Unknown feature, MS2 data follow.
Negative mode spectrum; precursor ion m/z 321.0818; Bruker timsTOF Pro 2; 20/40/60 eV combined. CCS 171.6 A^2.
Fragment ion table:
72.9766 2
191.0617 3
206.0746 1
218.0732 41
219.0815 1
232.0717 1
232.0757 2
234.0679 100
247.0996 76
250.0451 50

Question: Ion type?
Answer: [M-H]-
Question: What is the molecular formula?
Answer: C17H14N4OS
Question: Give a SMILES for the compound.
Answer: CNC(=O)CSc1nc2ccccc2c2nc3ccccc3n12
